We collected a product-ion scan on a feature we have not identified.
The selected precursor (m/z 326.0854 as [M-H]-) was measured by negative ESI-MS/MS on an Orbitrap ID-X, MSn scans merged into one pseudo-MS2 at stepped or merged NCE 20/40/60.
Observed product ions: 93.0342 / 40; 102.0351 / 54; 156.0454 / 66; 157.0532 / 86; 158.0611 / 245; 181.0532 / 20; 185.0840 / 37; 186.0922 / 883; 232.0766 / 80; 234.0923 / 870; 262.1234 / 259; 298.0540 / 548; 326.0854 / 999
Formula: C18H17NO3S
Smiles: O=S(=O)(Nc1ccc2oc3c(c2c1)CCCC3)c1ccccc1
